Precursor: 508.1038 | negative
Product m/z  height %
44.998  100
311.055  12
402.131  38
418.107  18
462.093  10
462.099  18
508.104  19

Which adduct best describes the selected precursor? [M+HCOO]-
Formula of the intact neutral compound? C24H19BFNO5S
Exercise: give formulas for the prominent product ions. 462.099 C24H18BFNO5S-, 402.131 C23H18BFNO4-
Structure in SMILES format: c1cc(COc2ccc(C=C3SC(=O)N(Cc4ccc(F)cc4)C3=O)cc2)cc(B(O)O)c1
Instrument: Orbitrap ID-X
Collision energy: NCE 15
